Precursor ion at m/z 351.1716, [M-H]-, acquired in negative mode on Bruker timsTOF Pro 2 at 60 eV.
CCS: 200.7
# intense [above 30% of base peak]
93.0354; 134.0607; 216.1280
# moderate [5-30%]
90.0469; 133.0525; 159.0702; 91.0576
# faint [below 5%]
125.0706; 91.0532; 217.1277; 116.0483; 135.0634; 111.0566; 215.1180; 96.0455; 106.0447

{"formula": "C21H24N2O3", "smiles": "CC(=O)N1CCC(NC(=O)c2ccc(COc3ccccc3)cc2)CC1", "name": "N-(1-acetylpiperidin-4-yl)-4-(phenoxymethyl)benzamide"}
